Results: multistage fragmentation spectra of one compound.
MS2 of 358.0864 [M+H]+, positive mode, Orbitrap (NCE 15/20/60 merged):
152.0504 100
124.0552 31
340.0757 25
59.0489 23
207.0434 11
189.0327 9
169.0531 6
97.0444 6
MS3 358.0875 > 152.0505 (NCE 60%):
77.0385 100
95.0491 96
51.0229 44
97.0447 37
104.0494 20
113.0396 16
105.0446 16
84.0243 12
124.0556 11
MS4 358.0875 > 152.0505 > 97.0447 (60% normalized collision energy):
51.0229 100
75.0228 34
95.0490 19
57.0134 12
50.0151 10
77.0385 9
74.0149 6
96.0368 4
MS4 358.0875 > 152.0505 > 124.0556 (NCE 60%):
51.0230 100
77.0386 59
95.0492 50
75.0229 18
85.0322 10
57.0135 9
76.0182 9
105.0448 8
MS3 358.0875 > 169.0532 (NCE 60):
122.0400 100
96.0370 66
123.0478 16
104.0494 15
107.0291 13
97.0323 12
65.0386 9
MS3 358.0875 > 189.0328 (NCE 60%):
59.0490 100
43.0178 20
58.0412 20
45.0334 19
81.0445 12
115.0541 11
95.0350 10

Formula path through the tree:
C14H17FN3O5S+ -(C6H10N2O4S)-> C8H7FNO+ -(C2HNO)-> C6H6F+
C14H17FN3O5S+ -(C6H10N2O4S)-> C8H7FNO+ -(CO)-> C7H7FN+
C14H17FN3O5S+ -(C8H8FNO2)-> C6H9N2O3S+
{"formula": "C14H16FN3O5S", "smiles": "COCCn1cc(S(=O)(=O)Nc2c(F)ccc(C)c2C(=O)O)cn1"}
